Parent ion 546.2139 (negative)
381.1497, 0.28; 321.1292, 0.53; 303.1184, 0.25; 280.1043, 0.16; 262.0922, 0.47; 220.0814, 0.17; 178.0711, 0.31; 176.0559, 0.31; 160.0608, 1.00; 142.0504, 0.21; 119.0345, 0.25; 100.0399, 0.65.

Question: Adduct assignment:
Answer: [M+HCOO]-
Question: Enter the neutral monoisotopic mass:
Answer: 501.2170
Question: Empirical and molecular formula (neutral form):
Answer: C18H35N3O13
Question: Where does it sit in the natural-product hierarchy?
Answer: Carbohydrates; Polyols; Amino cyclitols
Question: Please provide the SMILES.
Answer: NC1C(OC2C(CO)OC(OC3C(CO)OC(O)C(N)C3O)C(N)C2O)OC(CO)C(O)C1O
Question: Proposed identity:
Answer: D-Glucosaminide
Question: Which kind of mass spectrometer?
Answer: Orbitrap ID-X
Question: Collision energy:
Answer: NCE 20
